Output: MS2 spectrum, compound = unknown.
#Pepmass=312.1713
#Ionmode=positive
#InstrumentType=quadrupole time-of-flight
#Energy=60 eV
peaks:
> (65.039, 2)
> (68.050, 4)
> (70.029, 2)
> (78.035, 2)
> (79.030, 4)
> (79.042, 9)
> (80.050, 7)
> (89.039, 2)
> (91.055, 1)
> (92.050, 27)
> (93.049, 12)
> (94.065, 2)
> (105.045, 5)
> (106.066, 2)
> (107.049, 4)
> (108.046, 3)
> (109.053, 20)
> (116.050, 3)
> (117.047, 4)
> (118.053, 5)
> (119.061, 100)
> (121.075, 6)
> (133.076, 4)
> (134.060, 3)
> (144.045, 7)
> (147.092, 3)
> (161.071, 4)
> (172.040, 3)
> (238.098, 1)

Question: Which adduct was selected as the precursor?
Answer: [M+H]+
Question: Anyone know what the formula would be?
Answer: C18H21N3O2
Question: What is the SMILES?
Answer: CCC(C)Oc1ccc(NC(=O)c2ccnc(C3CC3)n2)cc1
